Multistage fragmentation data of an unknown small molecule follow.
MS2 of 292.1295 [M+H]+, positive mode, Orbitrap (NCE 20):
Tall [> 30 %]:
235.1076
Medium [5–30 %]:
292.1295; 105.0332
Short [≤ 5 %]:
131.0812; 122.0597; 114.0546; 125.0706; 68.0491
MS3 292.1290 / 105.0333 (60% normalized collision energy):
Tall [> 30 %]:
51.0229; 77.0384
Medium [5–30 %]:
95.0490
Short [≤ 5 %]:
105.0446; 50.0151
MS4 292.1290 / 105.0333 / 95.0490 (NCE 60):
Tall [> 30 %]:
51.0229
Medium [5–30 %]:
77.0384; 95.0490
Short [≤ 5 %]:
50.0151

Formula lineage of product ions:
C14H18N3O4+, minus C7H13N3O3 gives C7H5O+
Q: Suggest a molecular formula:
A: C14H17N3O4
Q: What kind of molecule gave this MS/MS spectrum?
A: Organic acids and derivatives > Carboxylic acids and derivatives
Q: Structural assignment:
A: NCC(=O)N1CC(NC(=O)c2ccccc2)CC1C(=O)O
Q: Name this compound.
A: Danegaptide
